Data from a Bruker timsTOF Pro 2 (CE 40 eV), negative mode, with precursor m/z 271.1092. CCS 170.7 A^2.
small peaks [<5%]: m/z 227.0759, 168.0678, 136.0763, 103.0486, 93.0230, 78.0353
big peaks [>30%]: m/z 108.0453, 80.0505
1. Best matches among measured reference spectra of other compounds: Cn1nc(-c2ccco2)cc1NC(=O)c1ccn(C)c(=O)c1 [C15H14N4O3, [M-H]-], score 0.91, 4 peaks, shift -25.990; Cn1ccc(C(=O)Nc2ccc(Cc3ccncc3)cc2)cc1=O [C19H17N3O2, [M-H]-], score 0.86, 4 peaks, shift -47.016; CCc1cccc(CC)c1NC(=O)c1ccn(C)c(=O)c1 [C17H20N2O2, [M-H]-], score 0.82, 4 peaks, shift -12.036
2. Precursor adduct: [M-H]-
3. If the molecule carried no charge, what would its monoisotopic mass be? 272.1161
4. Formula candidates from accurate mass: C7H18ClFN6O2 (+0.4 ppm), C15H16N2O3 (+1.4 ppm), C12H20ClF3O (+3.7 ppm), C11H20F3O2P (+4.3 ppm), C8H21FN4OS2 (+8.8 ppm); 27 CHNOPSFCl formulas within 10 ppm
5. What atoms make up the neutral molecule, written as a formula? C15H16N2O3
6. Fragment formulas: 108.0453 C6H6NO-; 80.0505 C5H6N-
7. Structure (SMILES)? COCc1cccc(NC(=O)c2ccn(C)c(=O)c2)c1
8. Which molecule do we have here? N-[3-(methoxymethyl)phenyl]-1-methyl-2-oxo-1,2-dihydropyridine-4-carboxamide
